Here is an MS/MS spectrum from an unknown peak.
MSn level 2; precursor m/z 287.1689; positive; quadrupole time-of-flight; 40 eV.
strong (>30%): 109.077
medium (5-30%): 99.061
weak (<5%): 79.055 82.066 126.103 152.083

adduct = [M+H]+
precursor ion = C13H21F2N4O+
fragments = 152.083 C7H10N3O+, 99.061 C6H8F+, 82.066 C5H8N+
formula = C13H20F2N4O
smiles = Cn1cc(CCNC(=O)NC2CCC(F)(F)CC2)cn1
name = 1-(4,4-difluorocyclohexyl)-3-[2-(1-methyl-1H-pyrazol-4-yl)ethyl]urea
